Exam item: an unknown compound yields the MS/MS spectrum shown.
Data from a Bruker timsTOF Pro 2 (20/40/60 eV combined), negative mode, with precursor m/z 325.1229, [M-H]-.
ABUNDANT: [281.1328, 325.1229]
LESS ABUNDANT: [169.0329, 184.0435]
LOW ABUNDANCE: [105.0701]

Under [M-H]-, neutral M equals 325.1229 + 1.0073 = 326.1302 Da.
Formula: C15H22N2O4S, +0.5 ppm, RDBE 6 (one of 54 candidates at 10 ppm).
Taking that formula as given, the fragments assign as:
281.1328 C14H21N2O2S-, loss of carbon dioxide (CO2)
184.0435 C8H10NO2S-, loss of C7H11NO2
169.0329 C8H9O2S-, loss of C7H12N2O2
105.0701 C8H9-, loss of C7H12N2O4S
Q: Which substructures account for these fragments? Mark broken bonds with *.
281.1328 *C(C)N1CCN(S(=O)(=O)c2cc(C)ccc2C)CC1
184.0435 *N(*)S(=O)(=O)c1cc(C)ccc1C
169.0329 *S(=O)(=O)c1cc(C)ccc1C
105.0701 *c1cc(C)ccc1C
Identified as 2-[4-(2,5-dimethylbenzenesulfonyl)piperazin-1-yl]propanoic acid (C15H22N2O4S); SMILES: Cc1ccc(C)c(S(=O)(=O)N2CCN(C(C)C(=O)O)CC2)c1
